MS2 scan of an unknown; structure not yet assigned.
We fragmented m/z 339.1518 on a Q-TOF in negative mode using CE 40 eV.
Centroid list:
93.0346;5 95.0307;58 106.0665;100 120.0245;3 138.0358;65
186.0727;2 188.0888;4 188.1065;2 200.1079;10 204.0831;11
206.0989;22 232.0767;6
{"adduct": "[M-H]-", "fragments": "206.0989 C12H13FNO-, 204.0831 C12H11FNO-, 138.0358 C7H5FNO-, 106.0665 C7H8N-, 95.0307 C6H4F-", "formula": "C20H21FN2O2", "groups": "amide, benzene ring, piperidine, aryl fluoride", "smiles": "c1c(C)cccc1NC(=O)C1CCN(C(=O)c2ccc(F)cc2)CC1"}
